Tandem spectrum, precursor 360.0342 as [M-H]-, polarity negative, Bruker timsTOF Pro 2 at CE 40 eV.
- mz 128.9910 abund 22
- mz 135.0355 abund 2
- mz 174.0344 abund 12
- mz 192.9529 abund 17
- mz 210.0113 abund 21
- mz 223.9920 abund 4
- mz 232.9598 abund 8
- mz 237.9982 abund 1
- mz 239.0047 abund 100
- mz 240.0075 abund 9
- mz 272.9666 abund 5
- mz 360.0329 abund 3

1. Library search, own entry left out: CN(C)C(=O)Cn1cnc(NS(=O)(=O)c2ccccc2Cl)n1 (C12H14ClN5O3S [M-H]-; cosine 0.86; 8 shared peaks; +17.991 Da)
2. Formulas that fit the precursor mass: C12H13ClFN5O3S (+0.9 ppm), C17H10ClF2N3O2 (-4.1 ppm), C11H18Cl2FN3O3S (-4.2 ppm), C19H14Cl2FNO (-6.0 ppm), C9H8F5N5O5 (-8.5 ppm); 134 CHNOPSFCl formulas within 10 ppm
3. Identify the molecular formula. C12H13ClFN5O3S
4. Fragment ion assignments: 239.0047 C8H4FN4O2S-, 192.9529 C6H3ClFO2S-, 128.9910 C6H3ClF-
5. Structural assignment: CN(C)C(=O)Cn1cnc(NS(=O)(=O)c2ccc(F)cc2Cl)n1
